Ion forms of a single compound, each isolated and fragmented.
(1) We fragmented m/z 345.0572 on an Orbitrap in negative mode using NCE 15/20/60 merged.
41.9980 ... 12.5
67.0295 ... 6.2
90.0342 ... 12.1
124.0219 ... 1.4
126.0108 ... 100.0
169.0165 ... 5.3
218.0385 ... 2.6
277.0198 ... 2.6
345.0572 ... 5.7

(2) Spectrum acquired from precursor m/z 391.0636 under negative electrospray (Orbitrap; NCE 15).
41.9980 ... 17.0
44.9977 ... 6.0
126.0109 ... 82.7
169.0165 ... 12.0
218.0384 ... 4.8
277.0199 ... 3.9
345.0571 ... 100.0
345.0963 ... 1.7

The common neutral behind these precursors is 346.0645 from 345.0572 as [M-H]-, 346.0654 from 391.0636 as [M+HCOO]-.
- Formula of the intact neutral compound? C16H15ClN4OS
- Fragment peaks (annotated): from the [M-H]- precursor, 90.0342 C6H4N-, 67.0295 C3H3N2-, 41.9980 CNO-
- Candidate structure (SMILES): O=C(NCC(c1ccsc1)n1cccn1)Nc1ccccc1Cl
